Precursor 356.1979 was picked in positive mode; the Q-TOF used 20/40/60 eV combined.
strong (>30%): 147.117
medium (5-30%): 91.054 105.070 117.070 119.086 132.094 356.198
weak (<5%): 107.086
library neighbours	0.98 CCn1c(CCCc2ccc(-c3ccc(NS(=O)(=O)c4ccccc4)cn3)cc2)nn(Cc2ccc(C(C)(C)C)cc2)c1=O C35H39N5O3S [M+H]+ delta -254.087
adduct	[M+H]+
formula	C20H25N3O3
fragments	147.117 C11H15+; 132.094 C10H12+; 117.070 C9H9+
smiles	COC(=O)N1CCc2nn(Cc3ccc(C(C)(C)C)cc3)c(=O)cc2C1
